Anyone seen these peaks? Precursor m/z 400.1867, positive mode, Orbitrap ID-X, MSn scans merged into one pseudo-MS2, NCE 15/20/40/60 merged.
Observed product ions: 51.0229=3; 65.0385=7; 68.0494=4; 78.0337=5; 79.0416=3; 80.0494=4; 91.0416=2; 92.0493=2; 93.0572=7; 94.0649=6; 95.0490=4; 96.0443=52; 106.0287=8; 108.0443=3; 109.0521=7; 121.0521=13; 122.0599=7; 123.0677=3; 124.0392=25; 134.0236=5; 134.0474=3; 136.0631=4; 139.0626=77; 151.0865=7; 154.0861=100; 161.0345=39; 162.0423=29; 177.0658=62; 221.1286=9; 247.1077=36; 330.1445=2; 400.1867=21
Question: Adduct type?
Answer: [M+H]+
Question: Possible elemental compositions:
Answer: C21H25N3O5 (0.0 ppm), C13H27ClFN7O4 (-0.7 ppm), C12H24F3N9OS (+4.4 ppm); 43 CHNOPSFCl formulas within 5 ppm
Question: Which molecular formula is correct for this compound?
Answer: C21H25N3O5
Question: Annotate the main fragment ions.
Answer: 247.1077 C13H15N2O3+, 177.0658 C9H9N2O2+, 162.0423 C8H6N2O2+, 161.0345 C8H5N2O2+, 154.0861 C8H12NO2+, 139.0626 C7H9NO2+, 121.0521 C7H7NO+, 96.0443 C5H6NO+
Question: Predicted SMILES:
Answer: c1(OC)cccc(NC(=O)Nc2ccc3c(c2)N(C)C(=O)C(C)(C)CO3)c1OC
